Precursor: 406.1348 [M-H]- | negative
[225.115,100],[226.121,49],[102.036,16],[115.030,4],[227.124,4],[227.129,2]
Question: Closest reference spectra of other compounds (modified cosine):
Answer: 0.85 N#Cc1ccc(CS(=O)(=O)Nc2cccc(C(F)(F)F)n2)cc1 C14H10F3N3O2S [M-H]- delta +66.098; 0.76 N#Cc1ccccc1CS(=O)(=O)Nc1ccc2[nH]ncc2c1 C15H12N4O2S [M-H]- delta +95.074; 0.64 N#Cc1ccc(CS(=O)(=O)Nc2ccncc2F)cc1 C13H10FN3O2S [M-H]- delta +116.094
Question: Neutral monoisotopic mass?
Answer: 407.1416
Question: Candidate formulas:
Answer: C21H18F5N3 (0.0 ppm), C21H21N5O2S (+1.2 ppm), C15H19FN9O2P (+9.2 ppm), C12H24ClF2N5O6 (+9.2 ppm); 148 CHNOPSFCl formulas within 10 ppm
Question: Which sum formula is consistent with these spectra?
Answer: C21H21N5O2S
Question: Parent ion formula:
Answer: C21H20N5O2S-
Question: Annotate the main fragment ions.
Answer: 225.115 C13H13N4-; 102.036 C7H4N-
Question: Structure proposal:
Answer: N#Cc1ccc(CS(=O)(=O)Nc2cccc(-c3nnc4n3CCCCC4)c2)cc1
Question: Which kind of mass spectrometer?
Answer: Bruker timsTOF Pro 2
Question: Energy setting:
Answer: 60 eV
Question: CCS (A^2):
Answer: 198.1
